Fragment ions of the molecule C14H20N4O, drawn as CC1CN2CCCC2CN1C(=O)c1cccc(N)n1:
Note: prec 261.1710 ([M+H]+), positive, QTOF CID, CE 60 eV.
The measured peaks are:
[93.045,100.0] | [66.034,26.3] | [96.081,5.0] | [123.092,4.3] | [120.056,3.9] | [94.066,2.2]
CCS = 159.7
